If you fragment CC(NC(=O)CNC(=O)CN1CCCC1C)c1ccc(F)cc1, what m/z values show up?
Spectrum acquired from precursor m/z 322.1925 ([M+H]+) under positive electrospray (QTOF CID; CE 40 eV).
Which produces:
98.097 999
123.061 176
103.054 64
69.070 37
